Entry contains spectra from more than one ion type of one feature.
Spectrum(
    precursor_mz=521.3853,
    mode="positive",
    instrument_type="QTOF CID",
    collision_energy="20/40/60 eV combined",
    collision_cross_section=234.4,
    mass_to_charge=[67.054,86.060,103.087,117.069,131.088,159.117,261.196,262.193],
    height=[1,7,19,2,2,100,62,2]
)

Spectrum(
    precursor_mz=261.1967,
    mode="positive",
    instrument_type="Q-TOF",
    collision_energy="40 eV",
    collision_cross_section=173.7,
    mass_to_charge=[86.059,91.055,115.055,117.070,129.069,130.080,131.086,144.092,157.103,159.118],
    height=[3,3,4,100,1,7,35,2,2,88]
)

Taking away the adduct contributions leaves 260.1890 from 521.3853 as [2M+H]+; 260.1894 from 261.1967 as [M+H]+.
FORMULA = C16H24N2O
FRAGMENTS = from the [M+H]+ precursor, 159.118 C12H15+, 131.086 C10H11+, 130.080 C10H10+, 117.070 C9H9+, 115.055 C9H7+
SMILES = CC(CN)C(=O)NC(C)c1ccc2c(c1)CCCC2
NAME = (2R)-3-amino-2-methyl-N-[(1R)-1-(5,6,7,8-tetrahydronaphthalen-2-yl)ethyl]propanamide
